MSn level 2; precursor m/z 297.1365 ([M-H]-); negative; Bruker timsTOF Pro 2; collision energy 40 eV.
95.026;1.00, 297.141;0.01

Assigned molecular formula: C16H18N4O2
Main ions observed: 95.026 C4H3N2O-
Name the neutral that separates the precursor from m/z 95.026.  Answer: C12H14N2O
Functional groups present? amide, aniline nitrogen, benzene ring, pyrrolidine
SMILES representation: O=C(NCC1CCN(c2ccccc2)C1)c1ccc(=O)[nH]n1
Best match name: 6-oxo-N-[(1-phenylpyrrolidin-3-yl)methyl]-1,6-dihydropyridazine-3-carboxamide
